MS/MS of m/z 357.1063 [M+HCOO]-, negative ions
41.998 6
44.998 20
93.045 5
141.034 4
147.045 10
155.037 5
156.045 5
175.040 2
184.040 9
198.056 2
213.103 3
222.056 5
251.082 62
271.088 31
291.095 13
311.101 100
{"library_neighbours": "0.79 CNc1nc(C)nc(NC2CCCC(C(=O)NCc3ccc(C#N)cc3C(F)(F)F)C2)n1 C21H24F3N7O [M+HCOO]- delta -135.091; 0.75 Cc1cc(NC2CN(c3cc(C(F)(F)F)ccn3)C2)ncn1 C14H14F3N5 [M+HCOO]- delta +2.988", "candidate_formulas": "C13H26ClO2PS (+0.4 ppm), C15H15F3N2O2 (-1.5 ppm), C10H21N2O7P (-1.7 ppm), C8H15F3N8S (-3.7 ppm); 28 CHNOPSFCl formulas within 5 ppm", "formula": "C15H15F3N2O2", "smiles": "N#CCCCNC(=O)C1Cc2ccccc2OC1C(F)(F)F", "instrument": "Orbitrap ID-X", "collision_energy": "stepped or merged NCE 15/20/60"}
